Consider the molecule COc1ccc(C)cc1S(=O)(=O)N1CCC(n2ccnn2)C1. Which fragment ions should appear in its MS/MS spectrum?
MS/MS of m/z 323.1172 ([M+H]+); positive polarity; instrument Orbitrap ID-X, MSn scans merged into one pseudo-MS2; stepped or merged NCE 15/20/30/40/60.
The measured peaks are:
strong (>30%): 323.117 203.037 185.027 91.054 65.038
medium (5-30%): 254.085 137.060 119.060 110.084 109.065 105.044 95.049 93.070 81.045 78.046 68.049
